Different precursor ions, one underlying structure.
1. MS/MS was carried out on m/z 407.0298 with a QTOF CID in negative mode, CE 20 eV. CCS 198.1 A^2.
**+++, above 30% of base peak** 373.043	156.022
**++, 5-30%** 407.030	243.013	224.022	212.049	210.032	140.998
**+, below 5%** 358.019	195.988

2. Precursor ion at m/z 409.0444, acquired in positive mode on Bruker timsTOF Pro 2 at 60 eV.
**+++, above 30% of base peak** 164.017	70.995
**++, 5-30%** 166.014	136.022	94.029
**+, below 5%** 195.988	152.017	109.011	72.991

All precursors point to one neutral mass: 408.0371 from 407.0298 as [M-H]-, 408.0371 from 409.0444 as [M+H]+.
Q: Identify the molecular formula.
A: C18H17ClN2O3S2
Q: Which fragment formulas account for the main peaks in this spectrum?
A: from the [M+H]+ precursor, 164.017 C8H6NOS+; 136.022 C7H6NS+; 70.995 C3H3S+
Q: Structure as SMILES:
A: COc1ccc(NC(=O)C(C)SCc2csc(-c3ccco3)n2)cc1Cl
